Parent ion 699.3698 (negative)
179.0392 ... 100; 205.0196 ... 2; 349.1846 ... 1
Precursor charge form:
[2M-H]-
MolecularFormula:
C16H26N6OS
Looking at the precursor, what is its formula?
C32H51N12O2S2-
Which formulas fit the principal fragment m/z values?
179.0392 C7H7N4S-
Structure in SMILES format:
CC(C)CC(CN(C)C)NC(=O)NCc1nc(-c2cccs2)n[nH]1
Instrument:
Bruker timsTOF Pro 2
Collision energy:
60 eV
CCS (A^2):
264.8
